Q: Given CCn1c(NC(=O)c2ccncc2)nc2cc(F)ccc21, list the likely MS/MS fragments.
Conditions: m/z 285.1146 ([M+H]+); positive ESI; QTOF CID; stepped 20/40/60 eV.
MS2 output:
78.034 20 C5H4N+
79.042 38
80.050 666 C5H6N+
108.025 37
110.041 31
123.036 21
150.047 115 C7H5FN3+
178.042 326 C8H5FN3O+
206.073 271 C10H9FN3O+
227.075 24 C12H8FN4+
257.119 28 C14H14FN4+
285.115 1000 C15H14FN4O+
CCS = 169.1
